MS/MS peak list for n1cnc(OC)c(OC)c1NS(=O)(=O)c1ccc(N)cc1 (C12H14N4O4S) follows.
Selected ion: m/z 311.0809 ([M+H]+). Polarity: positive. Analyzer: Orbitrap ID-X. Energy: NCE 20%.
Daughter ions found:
92.0494 [59]
108.0443 [110]
140.0454 [42]
154.0610 [31]
155.0689 [35]
156.0112 [999]
156.0765 [122]
245.1031 [63]
311.0806 [422]
